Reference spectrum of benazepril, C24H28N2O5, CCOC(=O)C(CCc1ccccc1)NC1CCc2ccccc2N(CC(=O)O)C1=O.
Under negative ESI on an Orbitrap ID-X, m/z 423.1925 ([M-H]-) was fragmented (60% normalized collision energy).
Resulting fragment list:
'174.091': 16 / '172.076': 22 / '160.076': 32 / '158.060': 7 / '156.081': 13 / '146.097': 9 / '146.060': 24 / '145.065': 16 / '144.081': 45 / '144.045': 16 / '142.065': 15 / '136.040': 8 / '132.045': 8 / '130.065': 61 / '128.050': 6 / '118.065': 12 / '116.050': 100 / '106.066': 11 / '94.029': 10 / '91.055': 96
